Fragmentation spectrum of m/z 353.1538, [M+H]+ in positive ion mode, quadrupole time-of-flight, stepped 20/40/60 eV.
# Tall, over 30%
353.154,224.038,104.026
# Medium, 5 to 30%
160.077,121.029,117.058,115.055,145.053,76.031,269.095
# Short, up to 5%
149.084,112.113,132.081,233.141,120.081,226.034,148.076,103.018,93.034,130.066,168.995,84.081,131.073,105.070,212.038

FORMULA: C17H24N2O4S
SMILES: CCN(CC1CCCO1)C(=O)c1ccc(S(=O)(=O)NC2CC2)cc1
NAME: 4-(cyclopropylsulfamoyl)-N-ethyl-N-[(oxolan-2-yl)methyl]benzamide
